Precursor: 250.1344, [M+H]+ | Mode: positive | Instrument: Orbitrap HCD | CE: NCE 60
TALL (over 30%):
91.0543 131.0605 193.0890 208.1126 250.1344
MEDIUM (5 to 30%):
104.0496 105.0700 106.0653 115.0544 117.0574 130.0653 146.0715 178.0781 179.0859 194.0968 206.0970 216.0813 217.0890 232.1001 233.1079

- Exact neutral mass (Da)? 249.1266
- Elemental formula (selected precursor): C16H16N3+
- Fragment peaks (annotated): 193.0890 C14H11N+, 131.0605 C8H7N2+, 91.0543 C7H7+
- Annotate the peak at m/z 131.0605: C8H7N2+
- Which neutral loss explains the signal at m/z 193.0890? C2H5N2
- Are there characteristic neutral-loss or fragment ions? 91.0543 = benzyl/tropylium
- Provide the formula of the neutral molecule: C16H15N3
- Equivalents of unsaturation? 11
- What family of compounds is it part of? Organoheterocyclic compounds > Benzazepines > Dibenzazepines
- Moieties: aniline nitrogen, guanidine, benzene ring
- Translate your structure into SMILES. NC1=NCC2c3ccccc3Cc3ccccc3N12
- Which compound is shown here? epinastine
